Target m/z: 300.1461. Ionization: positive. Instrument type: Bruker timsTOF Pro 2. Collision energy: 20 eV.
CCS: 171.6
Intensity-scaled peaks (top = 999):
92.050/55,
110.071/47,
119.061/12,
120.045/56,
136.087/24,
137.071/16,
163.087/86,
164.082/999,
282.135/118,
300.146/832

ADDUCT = [M+H]+
PRECURSOR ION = C15H18N5O2+
FRAGMENTS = 282.135 C15H16N5O+, 164.082 C8H10N3O+, 163.087 C9H11N2O+, 120.045 C7H6NO+, 110.071 C5H8N3+, 92.050 C6H6N+
NEUTRAL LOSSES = H2O (water) to 282.135
FORMULA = C15H17N5O2
SMILES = Cc1cccc(C(=O)NC2CCN(c3cnn(C)c3)C2=O)n1
